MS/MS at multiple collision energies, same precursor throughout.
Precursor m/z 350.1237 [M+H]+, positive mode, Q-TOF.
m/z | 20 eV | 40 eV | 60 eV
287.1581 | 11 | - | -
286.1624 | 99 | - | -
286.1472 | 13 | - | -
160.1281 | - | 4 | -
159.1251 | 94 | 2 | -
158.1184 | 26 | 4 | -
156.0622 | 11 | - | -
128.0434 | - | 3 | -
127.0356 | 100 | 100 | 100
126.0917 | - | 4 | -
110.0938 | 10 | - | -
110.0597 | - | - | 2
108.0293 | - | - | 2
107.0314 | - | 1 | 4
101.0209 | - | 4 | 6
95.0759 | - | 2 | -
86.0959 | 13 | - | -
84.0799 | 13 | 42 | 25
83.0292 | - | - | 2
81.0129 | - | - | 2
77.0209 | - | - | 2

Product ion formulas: 159.1251 C8H17NO2+, 158.1184 C8H16NO2+, 127.0356 C7H5F2+, 86.0959 C5H12N+, 84.0799 C5H10N+
Molecular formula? C15H21F2NO4S
Chemical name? 4-[(2,6-difluorophenyl)methanesulfonyl]-6-(methoxymethyl)-2,2-dimethylmorpholine
Enter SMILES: COCC1CN(S(=O)(=O)Cc2c(F)cccc2F)CC(C)(C)O1
